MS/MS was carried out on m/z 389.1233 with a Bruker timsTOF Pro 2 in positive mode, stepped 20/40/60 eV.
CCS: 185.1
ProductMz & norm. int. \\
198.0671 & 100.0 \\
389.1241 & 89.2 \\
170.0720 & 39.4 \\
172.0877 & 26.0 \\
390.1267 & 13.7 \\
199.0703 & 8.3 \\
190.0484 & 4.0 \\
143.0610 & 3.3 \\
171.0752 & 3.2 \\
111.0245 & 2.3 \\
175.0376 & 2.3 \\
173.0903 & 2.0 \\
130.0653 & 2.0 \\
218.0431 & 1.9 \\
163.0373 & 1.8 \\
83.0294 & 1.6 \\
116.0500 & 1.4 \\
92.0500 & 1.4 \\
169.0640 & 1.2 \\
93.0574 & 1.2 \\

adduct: [M+H]+
neutral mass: 388.1147
precursor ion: C19H16F3N4O2+
formula: C19H15F3N4O2
smiles: O=C(Nc1cccc(OCC(F)(F)F)c1)c1ccc(Nc2ncccn2)cc1
